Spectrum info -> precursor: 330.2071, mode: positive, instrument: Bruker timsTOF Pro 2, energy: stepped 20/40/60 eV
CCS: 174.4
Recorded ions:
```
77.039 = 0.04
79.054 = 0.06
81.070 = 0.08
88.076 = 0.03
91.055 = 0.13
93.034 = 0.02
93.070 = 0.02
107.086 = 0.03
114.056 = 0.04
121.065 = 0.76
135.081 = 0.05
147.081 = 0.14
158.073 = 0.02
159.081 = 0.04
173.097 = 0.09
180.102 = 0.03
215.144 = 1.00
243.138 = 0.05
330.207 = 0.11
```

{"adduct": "[M+H]+", "neutral_mass": "329.1991", "precursor_ion": "C20H28NO3+", "fragments": "243.138 C16H19O2+, 215.144 C15H19O+, 173.097 C12H13O+, 147.081 C10H11O+, 121.065 C8H9O+, 91.055 C7H7+, 81.070 C6H9+, 79.054 C6H7+", "neutral_losses": "C4H9NO (morpholine) to 243.138", "formula": "C20H27NO3", "rdbe": "8", "smiles": "C12CCC(C1)C(Cc1cccc(OC)c1)(C(=O)N1CCOCC1)C2"}
